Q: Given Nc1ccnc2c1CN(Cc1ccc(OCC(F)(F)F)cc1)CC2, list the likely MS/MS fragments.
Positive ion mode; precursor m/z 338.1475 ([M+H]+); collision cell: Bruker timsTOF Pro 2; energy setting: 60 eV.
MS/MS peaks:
121.0763 (100, C7H9N2+), 94.0655 (76, C6H8N+), 93.0535 (7), 189.0523 (3, C9H8F3O+), 77.0390 (3, C6H5+)
CCS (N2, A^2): 182.7
